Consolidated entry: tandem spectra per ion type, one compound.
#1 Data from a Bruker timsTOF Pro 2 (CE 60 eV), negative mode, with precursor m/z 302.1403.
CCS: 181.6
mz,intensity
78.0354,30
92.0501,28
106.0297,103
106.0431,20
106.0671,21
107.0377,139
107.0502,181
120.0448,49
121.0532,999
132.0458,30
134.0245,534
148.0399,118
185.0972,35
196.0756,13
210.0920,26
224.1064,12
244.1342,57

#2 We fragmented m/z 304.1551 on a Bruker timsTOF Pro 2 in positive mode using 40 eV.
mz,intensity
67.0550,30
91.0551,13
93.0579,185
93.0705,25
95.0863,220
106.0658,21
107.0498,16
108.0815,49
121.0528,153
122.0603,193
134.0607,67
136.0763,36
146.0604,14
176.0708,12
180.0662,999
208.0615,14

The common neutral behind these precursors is 303.1476 from 302.1403 as [M-H]-; 303.1478 from 304.1551 as [M+H]+.
Predicted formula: C17H21NO4. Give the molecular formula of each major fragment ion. from the [M+H]+ precursor, 180.0662 C9H10NO3+, 122.0603 C7H8NO+, 121.0528 C7H7NO+, 95.0863 C7H11+, 93.0579 C6H7N+. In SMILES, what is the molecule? Cc1cc(OCC(=O)O)ccc1NC(=O)C1CCC=CCC1.
